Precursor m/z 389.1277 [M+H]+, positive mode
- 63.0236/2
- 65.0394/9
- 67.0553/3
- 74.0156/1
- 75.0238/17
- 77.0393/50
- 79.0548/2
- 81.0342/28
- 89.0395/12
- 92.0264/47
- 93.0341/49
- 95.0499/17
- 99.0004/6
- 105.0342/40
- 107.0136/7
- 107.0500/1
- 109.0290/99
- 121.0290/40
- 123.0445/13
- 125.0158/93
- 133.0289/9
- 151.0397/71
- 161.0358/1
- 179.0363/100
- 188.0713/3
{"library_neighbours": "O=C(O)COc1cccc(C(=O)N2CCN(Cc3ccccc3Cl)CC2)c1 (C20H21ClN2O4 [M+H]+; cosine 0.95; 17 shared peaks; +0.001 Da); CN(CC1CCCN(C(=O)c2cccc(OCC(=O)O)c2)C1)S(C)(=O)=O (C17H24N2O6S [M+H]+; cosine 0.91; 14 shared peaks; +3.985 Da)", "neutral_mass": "388.1190", "formula": "C20H21ClN2O4", "rdbe": "11", "groups": "carboxylic acid; amide; tertiary amine; benzene ring; piperazine; aryl chloride", "smiles": "O=C(O)COc1cccc(C(=O)N2CCN(Cc3cccc(Cl)c3)CC2)c1", "instrument": "Bruker timsTOF Pro 2", "collision_energy": "60 eV", "ccs": "195.7"}
